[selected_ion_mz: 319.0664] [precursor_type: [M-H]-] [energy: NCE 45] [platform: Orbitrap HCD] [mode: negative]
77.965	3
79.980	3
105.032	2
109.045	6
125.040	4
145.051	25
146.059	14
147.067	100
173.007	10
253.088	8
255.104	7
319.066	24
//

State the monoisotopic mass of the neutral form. 320.0743
Precursor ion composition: C14H12FN4O2S-
What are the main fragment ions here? 147.067 C7H7N4-, 146.059 C7H6N4-, 145.051 C7H5N4-, 109.045 C7H6F-
Formula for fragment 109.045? C7H6F-
What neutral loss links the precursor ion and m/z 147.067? C7H5FO2S
Composition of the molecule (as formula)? C14H13FN4O2S
Double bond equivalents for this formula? 10
Which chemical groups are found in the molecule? aniline nitrogen, sulfonamide, benzene ring, pyridine, aryl fluoride
Can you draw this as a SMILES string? Cc1nc2c(NS(=O)(=O)c3ccc(F)c(C)c3)cccn2n1
Substance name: 4-FLUORO-3-METHYL-N-{2-METHYL-[1,2,4]TRIAZOLO[1,5-A]PYRIDIN-8-YL}BENZENE-1-SULFONAMIDE
